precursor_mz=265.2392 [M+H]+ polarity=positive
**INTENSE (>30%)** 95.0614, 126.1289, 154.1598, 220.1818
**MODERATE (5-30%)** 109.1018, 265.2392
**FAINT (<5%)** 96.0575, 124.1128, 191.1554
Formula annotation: C15H28N4. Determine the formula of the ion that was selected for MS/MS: C15H29N4+. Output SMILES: Cc1n[nH]cc1CNCC1(N(C)C)CCCCCC1. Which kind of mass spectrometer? Bruker timsTOF Pro 2. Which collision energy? 20 eV. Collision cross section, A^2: 163.4.
